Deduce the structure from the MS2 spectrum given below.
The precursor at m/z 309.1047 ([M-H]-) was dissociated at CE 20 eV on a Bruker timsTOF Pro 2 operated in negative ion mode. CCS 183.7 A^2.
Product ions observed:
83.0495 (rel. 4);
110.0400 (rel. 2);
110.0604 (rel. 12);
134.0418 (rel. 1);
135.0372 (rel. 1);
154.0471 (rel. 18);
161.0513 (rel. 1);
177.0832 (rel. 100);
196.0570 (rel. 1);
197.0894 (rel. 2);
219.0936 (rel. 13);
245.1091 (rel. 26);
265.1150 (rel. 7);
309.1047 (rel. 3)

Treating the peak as [M-H]- leaves a neutral of 309.1047 + 1.0073 = 310.1120 Da.
Of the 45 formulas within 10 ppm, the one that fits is C15H16F2N2O3 (-3.0 ppm, RDBE 8).
Can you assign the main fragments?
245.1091 C14H14FN2O-, loss of CHFO2
219.0936 C12H12FN2O-, loss of C3H3FO2
177.0832 C10H10FN2-, loss of C5H5FO3
154.0471 C8H6F2N-, loss of C7H9NO3
110.0604 C6H8NO-, loss of C9H7F2NO2
This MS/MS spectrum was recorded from c1(N2CCN(C(=O)C3(C(=O)O)CC3)CC2)cc(F)ccc1F, which has the formula C15H16F2N2O3.
